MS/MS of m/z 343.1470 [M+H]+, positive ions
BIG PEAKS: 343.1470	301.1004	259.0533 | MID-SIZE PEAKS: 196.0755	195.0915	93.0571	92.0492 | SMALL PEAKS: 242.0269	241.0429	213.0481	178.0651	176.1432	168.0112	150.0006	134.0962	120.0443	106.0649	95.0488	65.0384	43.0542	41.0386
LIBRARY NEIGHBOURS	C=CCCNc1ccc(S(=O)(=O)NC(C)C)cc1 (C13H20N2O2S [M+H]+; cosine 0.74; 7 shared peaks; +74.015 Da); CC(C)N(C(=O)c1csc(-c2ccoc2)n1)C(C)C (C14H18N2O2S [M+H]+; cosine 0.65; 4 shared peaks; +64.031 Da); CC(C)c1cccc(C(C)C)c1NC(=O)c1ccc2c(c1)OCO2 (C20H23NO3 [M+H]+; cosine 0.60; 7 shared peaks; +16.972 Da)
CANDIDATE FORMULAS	C11H18N8O5 (-0.9 ppm), C19H22N2O2S (-1.4 ppm), C19H19F5 (-2.8 ppm), C13H28Cl2N4S (-4.2 ppm), C16H23FN2O3S (-4.7 ppm); 30 CHNOPSFCl formulas within 5 ppm
FORMULA	C19H22N2O2S
RDBE	10
GROUPS	aniline nitrogen, sulfonamide, benzene ring
SMILES	CC(C)c1cccc(C(C)C)c1NC1=NS(=O)(=O)c2ccccc21
INSTRUMENT	Orbitrap ID-X
COLLISION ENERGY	NCE 20/30/60 merged
